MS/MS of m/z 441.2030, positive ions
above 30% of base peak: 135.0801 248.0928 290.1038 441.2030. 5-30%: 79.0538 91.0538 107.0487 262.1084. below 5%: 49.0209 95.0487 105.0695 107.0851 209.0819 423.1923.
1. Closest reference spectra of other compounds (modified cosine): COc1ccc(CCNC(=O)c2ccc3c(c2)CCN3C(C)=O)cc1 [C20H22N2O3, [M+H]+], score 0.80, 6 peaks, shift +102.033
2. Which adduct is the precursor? [M+H]+
3. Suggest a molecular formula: C25H24N6O2
4. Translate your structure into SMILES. CCOc1cccc(CNC(=O)CCc2nnc3c4cc(-c5ccccc5)nn4ccn23)c1
5. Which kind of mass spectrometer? Orbitrap ID-X
6. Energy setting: merged NCE 20/30/60
